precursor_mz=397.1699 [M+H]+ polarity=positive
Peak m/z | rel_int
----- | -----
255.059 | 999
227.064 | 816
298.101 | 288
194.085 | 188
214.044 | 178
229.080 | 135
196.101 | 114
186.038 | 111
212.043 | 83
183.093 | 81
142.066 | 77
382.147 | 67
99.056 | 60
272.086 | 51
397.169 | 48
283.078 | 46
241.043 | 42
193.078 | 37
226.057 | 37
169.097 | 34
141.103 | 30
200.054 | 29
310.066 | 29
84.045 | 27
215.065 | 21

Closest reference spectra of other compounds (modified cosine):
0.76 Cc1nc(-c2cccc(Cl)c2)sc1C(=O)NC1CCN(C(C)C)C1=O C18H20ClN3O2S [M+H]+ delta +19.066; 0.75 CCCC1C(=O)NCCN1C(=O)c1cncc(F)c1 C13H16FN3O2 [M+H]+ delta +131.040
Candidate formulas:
C21H24N4O2S (+1.6 ppm), C15H26ClF5N2O2 (+5.9 ppm), C12H23F2N8O3P (+6.9 ppm), C20H29Cl2F3 (+7.0 ppm); 117 CHNOPSFCl formulas within 10 ppm
Formula:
C21H24N4O2S
Top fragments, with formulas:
382.147 C20H22N4O2S+; 298.101 C16H16N3OS+; 255.059 C14H11N2OS+; 229.080 C13H13N2S+; 227.064 C13H11N2S+
What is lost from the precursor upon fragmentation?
CH3 (a methyl radical) to 382.147
Please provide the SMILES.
Cc1ccccc1-n1nc(C)c2cc(C(=O)NC3CCN(C(C)C)C3=O)sc21
MS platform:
Bruker timsTOF Pro 2
Which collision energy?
40 eV
CCS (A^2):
208.2
